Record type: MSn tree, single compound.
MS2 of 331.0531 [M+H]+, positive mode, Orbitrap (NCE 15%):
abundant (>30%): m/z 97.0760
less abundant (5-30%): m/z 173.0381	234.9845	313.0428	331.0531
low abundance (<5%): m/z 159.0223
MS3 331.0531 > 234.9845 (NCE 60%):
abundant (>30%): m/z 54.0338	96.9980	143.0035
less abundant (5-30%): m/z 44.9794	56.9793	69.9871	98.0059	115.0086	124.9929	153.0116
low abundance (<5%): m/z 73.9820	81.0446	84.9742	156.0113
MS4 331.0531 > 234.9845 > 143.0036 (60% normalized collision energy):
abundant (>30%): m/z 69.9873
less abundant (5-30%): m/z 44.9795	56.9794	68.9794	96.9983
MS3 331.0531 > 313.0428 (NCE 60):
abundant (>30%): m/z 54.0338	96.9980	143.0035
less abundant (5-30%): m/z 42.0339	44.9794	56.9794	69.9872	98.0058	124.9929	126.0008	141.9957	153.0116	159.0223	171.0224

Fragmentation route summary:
C11H15N4O4S2+ -(C5H8N2)-> C6H7N2O4S2+ -(CH2NO2S)-> C5H5NO2S+
C11H15N4O4S2+ -(H2O)-> C11H13N4O3S2+
{"formula": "C11H14N4O4S2", "smiles": "c1(CCNS(=O)(=O)c2c(C)n[nH]c2C)nc(C(=O)O)cs1"}
